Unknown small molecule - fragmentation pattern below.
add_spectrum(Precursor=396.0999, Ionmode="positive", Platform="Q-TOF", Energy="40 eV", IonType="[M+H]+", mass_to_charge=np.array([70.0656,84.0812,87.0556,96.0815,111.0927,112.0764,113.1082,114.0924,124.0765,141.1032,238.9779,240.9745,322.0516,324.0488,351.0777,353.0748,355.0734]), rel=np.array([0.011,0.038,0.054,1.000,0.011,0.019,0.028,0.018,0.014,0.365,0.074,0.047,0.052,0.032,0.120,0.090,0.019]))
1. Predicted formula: C17H19Cl2N5O2
2. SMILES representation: NC(=O)CN1CCCC(NC(=O)c2ccn(-c3ccc(Cl)c(Cl)c3)n2)C1
